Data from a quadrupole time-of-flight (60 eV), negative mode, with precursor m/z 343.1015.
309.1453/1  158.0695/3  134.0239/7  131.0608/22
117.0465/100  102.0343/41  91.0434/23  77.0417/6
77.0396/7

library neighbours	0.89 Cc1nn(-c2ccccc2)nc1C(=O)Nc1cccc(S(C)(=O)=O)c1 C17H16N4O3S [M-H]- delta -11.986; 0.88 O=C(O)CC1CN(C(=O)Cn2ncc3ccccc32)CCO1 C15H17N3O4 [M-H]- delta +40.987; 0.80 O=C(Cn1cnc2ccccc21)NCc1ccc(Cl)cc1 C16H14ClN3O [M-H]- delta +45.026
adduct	[M-H]-
formula	C17H14F2N4O2
fragments	134.0239 C7H4NO2-; 102.0343 C7H4N-; 77.0396 C6H5-
smiles	Cc1nn(-c2ccccc2)nc1C(=O)Nc1ccc(OC(F)F)cc1
